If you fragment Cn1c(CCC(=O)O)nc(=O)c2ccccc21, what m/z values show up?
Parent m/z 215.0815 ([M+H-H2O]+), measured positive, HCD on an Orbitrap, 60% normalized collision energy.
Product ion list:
# m/z	Intensity %	Annotation
132.0443	100
187.0865	73	C11H11N2O+
68.0493	34
150.0548	24
55.0177	17	C3H3O+
95.0490	16
146.0599	14
92.0492	14
